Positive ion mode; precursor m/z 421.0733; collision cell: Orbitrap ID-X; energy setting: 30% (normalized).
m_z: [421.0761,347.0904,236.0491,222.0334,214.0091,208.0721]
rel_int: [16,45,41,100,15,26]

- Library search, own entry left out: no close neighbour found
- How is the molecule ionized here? [M+H]+
- Possible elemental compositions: C18H17ClN4O4S (+0.3 ppm), C11H8F4N10O4 (-1.4 ppm), C20H8N10S (+1.5 ppm), C21H10F2N4O4 (-2.4 ppm), C10H16Cl2F2N8O4 (+4.9 ppm); 152 CHNOPSFCl formulas within 5 ppm
- Identify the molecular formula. C18H17ClN4O4S
- Main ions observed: 236.0491 C10H10N3O2S+; 222.0334 C9H8N3O2S+; 214.0091 C9H9ClNOS+
- Structure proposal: COc1ccc(Cl)cc1NC(=O)CSc1ccnc2c1c(=O)n(C)c(=O)n2C
